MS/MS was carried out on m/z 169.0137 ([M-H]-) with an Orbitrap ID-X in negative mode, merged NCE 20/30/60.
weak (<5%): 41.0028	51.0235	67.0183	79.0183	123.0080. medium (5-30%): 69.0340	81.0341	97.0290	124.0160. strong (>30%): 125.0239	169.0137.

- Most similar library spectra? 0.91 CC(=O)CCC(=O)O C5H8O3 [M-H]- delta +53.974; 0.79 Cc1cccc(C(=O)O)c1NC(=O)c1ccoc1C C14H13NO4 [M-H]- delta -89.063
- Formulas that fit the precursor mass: C5H8F2O2S (-1.9 ppm), C7H6O5 (-3.2 ppm), C8H7FOS (+4.8 ppm)
- What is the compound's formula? C7H6O5
- Annotate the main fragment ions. 125.0239 C6H5O3-, 124.0160 C6H4O3-, 97.0290 C5H5O2-, 81.0341 C5H5O-
- Assign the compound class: Benzenoids > Benzene and substituted derivatives > Benzoic acids and derivatives
- Structure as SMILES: O=C(O)c1cc(O)c(O)c(O)c1
- Name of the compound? Gallic acid
